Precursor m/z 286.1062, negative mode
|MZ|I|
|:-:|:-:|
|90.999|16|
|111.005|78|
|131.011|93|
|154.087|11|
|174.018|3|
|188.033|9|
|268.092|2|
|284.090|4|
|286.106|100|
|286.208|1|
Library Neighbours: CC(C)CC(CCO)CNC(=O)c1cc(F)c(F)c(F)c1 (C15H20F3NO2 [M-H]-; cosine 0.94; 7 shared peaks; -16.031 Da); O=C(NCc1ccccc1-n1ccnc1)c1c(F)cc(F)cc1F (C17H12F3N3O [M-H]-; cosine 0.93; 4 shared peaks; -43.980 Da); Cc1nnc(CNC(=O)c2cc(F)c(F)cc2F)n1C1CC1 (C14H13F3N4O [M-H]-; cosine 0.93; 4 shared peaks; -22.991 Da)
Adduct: [M-H]-
Neutral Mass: 287.1133
Candidate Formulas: C14H16F3NO2 (+0.6 ppm), C8H18FN3O7 (+2.1 ppm), C11H17F4NO3 (-3.4 ppm), C7H13F4N7O (+5.9 ppm), C13H22NO2PS (+9.0 ppm); 31 CHNOPSFCl formulas within 10 ppm
Formula: C14H16F3NO2
Groups: amide, alcohol, benzene ring, aryl fluoride
Smiles: C1(C(O)CNC(=O)c2cc(F)c(F)c(F)c2)CCCC1
Instrument: Bruker timsTOF Pro 2
Collision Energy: 20/40/60 eV combined
Ccs: 163.1
